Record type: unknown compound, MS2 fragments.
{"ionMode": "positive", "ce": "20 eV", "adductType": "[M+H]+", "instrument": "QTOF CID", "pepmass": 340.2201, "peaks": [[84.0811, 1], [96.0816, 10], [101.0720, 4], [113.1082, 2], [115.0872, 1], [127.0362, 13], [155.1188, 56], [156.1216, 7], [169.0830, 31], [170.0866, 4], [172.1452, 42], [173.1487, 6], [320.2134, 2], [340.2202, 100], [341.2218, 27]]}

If [M+H]+ is correct, the neutral compound is 340.2201 - 1.0073 = 339.2128 Da.
Even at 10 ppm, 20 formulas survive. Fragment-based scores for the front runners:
C13H25N9O2 -0.9 ppm, 78%
C15H28F3N3O2 -1.6 ppm, 59%
C18H27F2N3O +1.8 ppm, 81%
C14H34N3O2PS +5.6 ppm, 73%
C13H30FN5O2S +7.1 ppm, 59%
The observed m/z 320.2134 matches C18H27FN3O+, which is contained in C18H27F2N3O and absent from C13H25N9O2.
Result: C18H27F2N3O explains the most MS/MS signal at +1.8 ppm, RDBE 6.
So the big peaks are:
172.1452 C8H18N3O+, loss of C10H10F2
169.0830 C10H11F2+, loss of C8H17N3O
155.1188 C8H15N2O+, loss of C10H13F2N
127.0362 C7H5F2+, loss of C11H23N3O
101.0720 C4H9N2O+, loss of C14H19F2N
96.0816 C6H10N+, loss of C12H18F2N2O
Fragment-to-structure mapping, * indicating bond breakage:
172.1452 *NC1CCN(CC(=O)NC)CC1
169.0830 *C(c1ccc(F)c(F)c1)C(C)C
155.1188 *C1CCN(CC(=O)NC)CC1
127.0362 *C(*)c1ccc(F)c(F)c1
Verdict: C(C(=O)NC)N1CCC(NC(c2ccc(F)c(F)c2)C(C)C)CC1 (formula C18H27F2N3O).
